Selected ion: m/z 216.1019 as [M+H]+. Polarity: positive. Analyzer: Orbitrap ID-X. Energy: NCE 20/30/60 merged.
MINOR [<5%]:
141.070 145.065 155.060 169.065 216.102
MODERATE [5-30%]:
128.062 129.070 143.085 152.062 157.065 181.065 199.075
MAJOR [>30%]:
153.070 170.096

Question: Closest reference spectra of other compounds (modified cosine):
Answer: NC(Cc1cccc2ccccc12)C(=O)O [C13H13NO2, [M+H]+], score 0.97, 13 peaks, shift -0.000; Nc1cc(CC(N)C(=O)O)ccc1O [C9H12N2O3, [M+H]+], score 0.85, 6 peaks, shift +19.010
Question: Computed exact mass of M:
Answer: 215.0946
Question: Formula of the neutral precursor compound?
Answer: C13H13NO2
Question: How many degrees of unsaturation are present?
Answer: 8
Question: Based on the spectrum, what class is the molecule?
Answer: Naphthalenes
Question: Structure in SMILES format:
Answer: NC(Cc1ccc2ccccc2c1)C(=O)O
Question: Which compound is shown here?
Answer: 3-(2-Naphthyl)-L-alanine
